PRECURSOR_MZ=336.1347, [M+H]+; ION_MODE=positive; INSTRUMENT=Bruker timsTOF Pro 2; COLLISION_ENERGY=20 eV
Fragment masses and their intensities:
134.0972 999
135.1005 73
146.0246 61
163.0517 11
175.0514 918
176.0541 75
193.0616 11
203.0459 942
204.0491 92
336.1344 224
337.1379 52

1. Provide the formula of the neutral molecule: C19H17N3O3
2. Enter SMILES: O=C(Cn1c(=O)[nH]c2ccccc2c1=O)N1CCc2ccccc2C1
